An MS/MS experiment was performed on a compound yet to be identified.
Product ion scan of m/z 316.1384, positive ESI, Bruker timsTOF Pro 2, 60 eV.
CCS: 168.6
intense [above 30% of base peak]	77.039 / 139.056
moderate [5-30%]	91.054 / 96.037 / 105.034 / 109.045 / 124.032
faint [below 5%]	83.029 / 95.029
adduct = [M+H]+
formula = C15H22FNO3S
smiles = COc1ccc(CN(C)C2CCCC2S(C)(=O)=O)cc1F
name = N-[(3-fluoro-4-methoxyphenyl)methyl]-2-methanesulfonyl-N-methylcyclopentan-1-amine
